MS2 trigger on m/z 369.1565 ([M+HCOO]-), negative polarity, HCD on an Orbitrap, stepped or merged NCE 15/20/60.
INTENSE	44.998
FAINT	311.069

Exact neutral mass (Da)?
324.1586
From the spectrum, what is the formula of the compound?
C18H20N4O2
Report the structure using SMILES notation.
CNC(=O)C1CCCN(C(=O)c2cncnc2-c2ccccc2)C1
